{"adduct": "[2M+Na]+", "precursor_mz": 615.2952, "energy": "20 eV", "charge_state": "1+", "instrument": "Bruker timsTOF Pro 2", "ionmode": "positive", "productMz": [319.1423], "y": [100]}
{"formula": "C18H20N2O2", "precursor_ion": "C36H40N4NaO4+", "fragments": "319.1423 C18H20N2NaO2+"}
